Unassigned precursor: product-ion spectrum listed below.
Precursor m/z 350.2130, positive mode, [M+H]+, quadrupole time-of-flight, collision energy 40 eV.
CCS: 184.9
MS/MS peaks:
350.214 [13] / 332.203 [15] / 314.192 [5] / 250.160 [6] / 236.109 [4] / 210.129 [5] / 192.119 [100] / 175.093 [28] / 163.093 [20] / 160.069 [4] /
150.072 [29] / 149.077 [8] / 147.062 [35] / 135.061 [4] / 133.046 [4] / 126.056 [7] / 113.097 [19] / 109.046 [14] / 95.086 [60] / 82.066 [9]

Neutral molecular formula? C20H28FNO3. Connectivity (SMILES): CCC1OCCCC1C(=O)N1CCC(O)(Cc2cccc(F)c2)CC1.
